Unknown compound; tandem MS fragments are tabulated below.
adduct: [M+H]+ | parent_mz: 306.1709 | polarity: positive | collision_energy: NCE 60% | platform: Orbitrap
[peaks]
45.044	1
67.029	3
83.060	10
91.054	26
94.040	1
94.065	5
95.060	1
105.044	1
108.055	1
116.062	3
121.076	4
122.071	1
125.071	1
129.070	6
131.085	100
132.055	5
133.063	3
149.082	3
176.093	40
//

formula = C18H19N5
rdbe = 12
groups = aniline nitrogen, benzene ring, pyrazole, pyrimidine
smiles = c1c(C)cnn1-c1cc(NC2CCCc3ccccc32)ncn1
